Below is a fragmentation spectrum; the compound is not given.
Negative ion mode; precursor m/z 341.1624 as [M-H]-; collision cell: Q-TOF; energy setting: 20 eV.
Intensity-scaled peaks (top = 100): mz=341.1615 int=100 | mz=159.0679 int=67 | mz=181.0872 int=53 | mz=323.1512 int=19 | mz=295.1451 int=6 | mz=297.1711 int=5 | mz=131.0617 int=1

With [M-H]- as the ion type, we get M = 341.1624 + 1.0073 = 342.1697.
Mass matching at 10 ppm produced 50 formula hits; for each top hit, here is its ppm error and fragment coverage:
C11H22N10OS -0.6 ppm, 97%
C11H28ClN6O2P -0.9 ppm, 96%
C9H24FN8O3P +1.1 ppm, 99%
C18H22N4O3 +1.4 ppm, 100%
C15H23FN4O4 -1.9 ppm, 81%
Given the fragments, C18H22N4O3 is the most plausible formula (+1.4 ppm; RDBE 10).
MS2 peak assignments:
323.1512 C18H19N4O2-, loss of water (H2O)
297.1711 C17H21N4O-, loss of carbon dioxide (CO2)
181.0872 C10H13O3-, loss of C8H8N4
159.0679 C8H7N4-, loss of C10H14O3
Product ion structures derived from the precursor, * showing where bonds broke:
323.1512 *C(=O)C1(CC(=O)Nc2cccc(-n3ccnn3)c2)CCCCCC1
297.1711 *C1(CC(=O)Nc2cccc(-n3ccnn3)c2)CCCCCC1
181.0872 *C(=O)CC1(C(=O)O)CCCCCC1
159.0679 *Nc1cccc(-n2ccnn2)c1
Confirmed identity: 1-({[3-(1H-1,2,3-triazol-1-yl)phenyl]carbamoyl}methyl)cycloheptane-1-carboxylic acid, C18H22N4O3, O=C(CC1(C(=O)O)CCCCCC1)Nc1cccc(-n2ccnn2)c1
